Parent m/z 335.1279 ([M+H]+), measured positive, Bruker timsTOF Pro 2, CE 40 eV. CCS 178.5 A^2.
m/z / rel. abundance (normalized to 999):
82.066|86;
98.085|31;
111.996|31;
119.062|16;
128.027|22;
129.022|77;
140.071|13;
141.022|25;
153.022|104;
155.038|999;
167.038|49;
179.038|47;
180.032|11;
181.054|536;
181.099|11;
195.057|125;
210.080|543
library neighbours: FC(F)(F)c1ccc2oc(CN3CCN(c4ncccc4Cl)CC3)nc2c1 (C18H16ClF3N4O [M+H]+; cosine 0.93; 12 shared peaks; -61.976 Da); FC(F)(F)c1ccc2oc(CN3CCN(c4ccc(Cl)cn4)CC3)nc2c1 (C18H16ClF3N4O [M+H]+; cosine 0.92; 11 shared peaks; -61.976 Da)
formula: C16H19ClN4O2
name: 1-(3-chloropyridin-2-yl)-4-({4H,6H,7H-pyrano[3,4-d][1,2]oxazol-3-yl}methyl)piperazine
smiles: Clc1cccnc1N1CCN(Cc2noc3c2COCC3)CC1
